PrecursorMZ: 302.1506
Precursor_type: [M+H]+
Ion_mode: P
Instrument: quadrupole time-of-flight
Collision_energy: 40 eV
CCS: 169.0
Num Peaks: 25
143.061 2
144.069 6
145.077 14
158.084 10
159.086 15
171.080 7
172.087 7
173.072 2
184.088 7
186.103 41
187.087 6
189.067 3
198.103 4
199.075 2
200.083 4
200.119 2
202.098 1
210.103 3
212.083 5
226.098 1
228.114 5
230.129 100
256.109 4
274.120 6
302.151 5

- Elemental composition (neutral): C16H19N3O3
- Enter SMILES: CCOC(=O)c1cnc2nc(C)ccc2c1N1CCOCC1
